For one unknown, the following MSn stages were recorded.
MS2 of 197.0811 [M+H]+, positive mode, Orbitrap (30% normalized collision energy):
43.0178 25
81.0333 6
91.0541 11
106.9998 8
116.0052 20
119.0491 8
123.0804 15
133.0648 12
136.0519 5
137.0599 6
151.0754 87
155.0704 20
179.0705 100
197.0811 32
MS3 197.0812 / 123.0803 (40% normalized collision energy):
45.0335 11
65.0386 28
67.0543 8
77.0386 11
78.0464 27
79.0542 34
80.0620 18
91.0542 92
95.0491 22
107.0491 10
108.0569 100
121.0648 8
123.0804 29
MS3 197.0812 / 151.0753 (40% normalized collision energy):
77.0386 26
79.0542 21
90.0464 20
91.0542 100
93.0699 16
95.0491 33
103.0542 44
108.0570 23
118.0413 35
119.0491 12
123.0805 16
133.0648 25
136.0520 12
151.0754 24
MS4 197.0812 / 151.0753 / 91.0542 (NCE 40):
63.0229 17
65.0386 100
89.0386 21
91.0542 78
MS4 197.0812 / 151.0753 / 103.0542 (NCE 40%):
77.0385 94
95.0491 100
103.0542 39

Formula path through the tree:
C10H13O4+, minus C2H2O3 gives C8H11O+
C10H13O4+, minus CH2O2 gives C9H11O2+, minus C2H4O2 gives C7H7+
C10H13O4+, minus CH2O2 gives C9H11O2+, minus CH4O2 gives C8H7+
- So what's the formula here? C10H12O4
- Identify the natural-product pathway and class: Polyketides; Phloroglucinols; Acyl phloroglucinols
- Inferred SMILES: COc1cc(O)c(C(C)=O)c(OC)c1
- Substance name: Xanthoxylin
- Literature-reported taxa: Croton nepetifolius, Sebastiania schottiana, among others
